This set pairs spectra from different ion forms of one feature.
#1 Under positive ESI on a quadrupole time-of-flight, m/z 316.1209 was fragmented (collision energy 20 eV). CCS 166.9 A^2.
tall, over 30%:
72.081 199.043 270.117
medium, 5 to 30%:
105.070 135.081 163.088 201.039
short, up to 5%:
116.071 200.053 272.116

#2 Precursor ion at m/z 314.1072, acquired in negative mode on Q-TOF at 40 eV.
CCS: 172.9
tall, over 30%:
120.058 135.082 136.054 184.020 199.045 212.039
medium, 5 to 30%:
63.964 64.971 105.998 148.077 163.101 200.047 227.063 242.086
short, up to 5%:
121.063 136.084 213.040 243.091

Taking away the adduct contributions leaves 315.1136 from 316.1209 as [M+H]+, 315.1145 from 314.1072 as [M-H]-.
Q: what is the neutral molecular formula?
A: C14H21NO5S
Q: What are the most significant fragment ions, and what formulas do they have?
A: from the [M+H]+ precursor, 270.117 C13H20NO3S+; 199.043 C9H11O3S+; 135.081 C9H11O+; 105.070 C8H9+; 72.081 C4H10N+
Q: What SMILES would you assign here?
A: OC(=O)C(C)N(CC)S(=O)(=O)c1cc(C)c(OC)c(C)c1
